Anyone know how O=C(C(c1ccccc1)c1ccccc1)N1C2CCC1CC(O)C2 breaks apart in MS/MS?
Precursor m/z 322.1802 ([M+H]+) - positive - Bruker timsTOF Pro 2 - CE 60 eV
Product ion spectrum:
68.050 ... 0.12 [C4H6N+]
77.039 ... 0.28 [C6H5+]
79.055 ... 0.07 [C6H7+]
84.081 ... 0.03 [C5H10N+]
91.055 ... 1.00 [C7H7+]
93.070 ... 0.09 [C7H9+]
105.034 ... 0.04 [C7H5O+]
105.071 ... 0.03
106.066 ... 0.19 [C7H8N+]
128.063 ... 0.04
141.071 ... 0.04
151.055 ... 0.07
152.063 ... 0.85
165.070 ... 0.71 [C13H9+]
167.086 ... 0.93 [C13H11+]
216.139 ... 0.04 [C14H18NO+]
CCS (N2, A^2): 175.4
